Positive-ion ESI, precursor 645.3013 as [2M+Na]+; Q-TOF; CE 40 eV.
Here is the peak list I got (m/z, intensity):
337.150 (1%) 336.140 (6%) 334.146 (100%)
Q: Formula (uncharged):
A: C16H25NO3S
Q: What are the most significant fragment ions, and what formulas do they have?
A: 334.146 C16H25NNaO3S+
